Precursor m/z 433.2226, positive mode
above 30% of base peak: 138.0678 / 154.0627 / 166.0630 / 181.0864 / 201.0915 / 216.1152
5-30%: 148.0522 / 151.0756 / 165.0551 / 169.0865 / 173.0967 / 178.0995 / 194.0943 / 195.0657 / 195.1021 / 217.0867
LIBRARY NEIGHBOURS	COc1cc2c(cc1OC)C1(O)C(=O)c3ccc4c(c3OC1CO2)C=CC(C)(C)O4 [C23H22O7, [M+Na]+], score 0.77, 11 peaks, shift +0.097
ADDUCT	[M+H]+
FORMULA	C24H32O7
FRAGMENTS	216.1152 C14H16O2+; 201.0915 C13H13O2+; 181.0864 C10H13O3+
CLASS	Lignans, neolignans and related compounds > Furanoid lignans > Tetrahydrofuran lignans
NP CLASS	Shikimates and Phenylpropanoids > Lignans > Furanoid lignans
NAME	(2R,3R,4R,5R)-3,4-dimethyl-2,5-bis(3,4,5-trimethoxyphenyl)oxolane
SMILES	COc1cc(C2OC(c3cc(OC)c(OC)c(OC)c3)C(C)C2C)cc(OC)c1OC
INSTRUMENT	Orbitrap ID-X
COLLISION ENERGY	NCE 60
